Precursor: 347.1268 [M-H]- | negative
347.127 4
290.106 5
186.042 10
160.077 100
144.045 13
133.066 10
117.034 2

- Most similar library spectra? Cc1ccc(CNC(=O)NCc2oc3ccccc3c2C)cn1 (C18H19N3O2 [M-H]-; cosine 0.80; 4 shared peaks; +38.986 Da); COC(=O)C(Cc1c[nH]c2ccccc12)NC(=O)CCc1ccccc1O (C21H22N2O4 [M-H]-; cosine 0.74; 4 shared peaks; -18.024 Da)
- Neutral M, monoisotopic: 348.1335
- Candidate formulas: C18H16N6O2 (+1.7 ppm), C13H16F4N6O (+5.5 ppm), C14H21F5O4 (-5.5 ppm), C23H16N4 (-9.8 ppm); 83 CHNOPSFCl formulas within 10 ppm
- Formula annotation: C18H16N6O2
- Identify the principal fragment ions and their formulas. 160.077 C10H10NO-; 144.045 C9H6NO-; 133.066 C9H9O-
- Write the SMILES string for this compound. CN(Cc1cc2ccccc2o1)C(=O)Nc1cnn(-c2ncccn2)c1
- Instrument: Bruker timsTOF Pro 2
- Energy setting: 20/40/60 eV combined
- CCS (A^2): 193.7
